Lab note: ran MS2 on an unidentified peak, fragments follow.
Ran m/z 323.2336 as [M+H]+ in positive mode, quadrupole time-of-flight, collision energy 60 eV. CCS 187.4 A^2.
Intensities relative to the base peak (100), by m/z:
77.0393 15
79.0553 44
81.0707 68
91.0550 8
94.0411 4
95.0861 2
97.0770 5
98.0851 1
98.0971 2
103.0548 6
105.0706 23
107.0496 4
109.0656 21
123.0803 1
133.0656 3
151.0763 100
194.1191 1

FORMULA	C18H30N2O3
NAME	2-methyl-1-{3-methyl-4-[2-methyl-5-(propan-2-yl)furan-3-carbonyl]piperazin-1-yl}propan-2-ol
SMILES	CC1CN(CC(C)(C)O)CCN1C(=O)c1cc(C(C)C)oc1C
